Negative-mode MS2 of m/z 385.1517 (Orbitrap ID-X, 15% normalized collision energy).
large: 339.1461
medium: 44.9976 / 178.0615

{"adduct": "[M+HCOO]-", "formula": "C18H20N4O3", "fragments": "339.1461 C18H19N4O3-; 178.0615 C8H8N3O2-", "neutral_losses": "CH2O2 (formic acid from the adduct) to 339.1461", "smiles": "Cc1ccc(CCNC(=O)Cn2c(C)nc3onc(C)c3c2=O)cc1", "name": "2-{3,6-DIMETHYL-4-OXO-4H,5H-[1,2]OXAZOLO[5,4-D]PYRIMIDIN-5-YL}-N-[2-(4-METHYLPHENYL)ETHYL]ACETAMIDE"}
